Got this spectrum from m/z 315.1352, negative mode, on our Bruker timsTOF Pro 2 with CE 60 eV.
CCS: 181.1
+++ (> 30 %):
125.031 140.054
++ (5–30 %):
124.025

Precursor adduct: [M-H]-. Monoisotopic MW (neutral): 316.1421. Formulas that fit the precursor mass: C8H22FN6O4P (+0.2 ppm), C15H22F2N2OS (+1.2 ppm), C11H21N6O3P (+3.8 ppm), C12H26FO6P (-8.3 ppm); 47 CHNOPSFCl formulas within 10 ppm. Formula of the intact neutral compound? C15H22F2N2OS. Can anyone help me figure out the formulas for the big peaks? 140.054 C7H10NS-; 125.031 C6H7NS-. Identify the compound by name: N-[(4-tert-butyl-1,3-thiazol-2-yl)methyl]-4,4-difluorocyclohexane-1-carboxamide. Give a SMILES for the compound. CC(C)(C)c1csc(CNC(=O)C2CCC(F)(F)CC2)n1.
